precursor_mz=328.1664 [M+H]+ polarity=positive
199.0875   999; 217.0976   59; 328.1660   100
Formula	C18H21N3O3
Smiles	Cc1ccc(C(=O)NC2CCC(C(=O)O)C2)cc1-c1cnn(C)c1
Instrument	Bruker timsTOF Pro 2
Collision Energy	20 eV
Ccs	184.0
